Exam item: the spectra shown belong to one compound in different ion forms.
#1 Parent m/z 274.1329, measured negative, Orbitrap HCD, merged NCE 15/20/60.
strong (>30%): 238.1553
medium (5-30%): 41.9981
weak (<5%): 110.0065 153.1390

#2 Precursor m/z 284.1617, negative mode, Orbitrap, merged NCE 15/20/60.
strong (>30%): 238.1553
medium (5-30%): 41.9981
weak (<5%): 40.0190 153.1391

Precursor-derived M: 239.1635 from 274.1329 as [M+Cl]-, 239.1635 from 284.1617 as [M+HCOO]-.
Q: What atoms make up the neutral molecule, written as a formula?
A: C12H21N3O2
Q: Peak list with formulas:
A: from the [M+Cl]- precursor, 238.1553 C12H20N3O2-; 41.9981 CNO-
Q: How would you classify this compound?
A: Pyrimidines and pyrimidine derivatives
Q: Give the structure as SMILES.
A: c1c(NCCCCCCCC)[nH]c(=O)[nH]c1=O
